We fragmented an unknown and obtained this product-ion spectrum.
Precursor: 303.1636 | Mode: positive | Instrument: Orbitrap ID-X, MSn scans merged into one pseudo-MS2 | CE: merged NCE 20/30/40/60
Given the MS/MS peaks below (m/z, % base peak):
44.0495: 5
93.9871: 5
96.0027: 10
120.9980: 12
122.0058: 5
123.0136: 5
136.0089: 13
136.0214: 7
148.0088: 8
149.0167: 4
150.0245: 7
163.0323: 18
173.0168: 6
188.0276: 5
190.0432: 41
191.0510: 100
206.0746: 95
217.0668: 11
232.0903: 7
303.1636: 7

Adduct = [M+H]+
Fragments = 206.0746 C10H12N3S+; 191.0510 C9H9N3S+; 190.0432 C9H8N3S+; 163.0323 C8H7N2S+; 136.0089 C6H4N2S+
Formula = C16H22N4S
Smiles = CCc1cc2c(N3CCN(C4CCC4)CC3)ncnc2s1
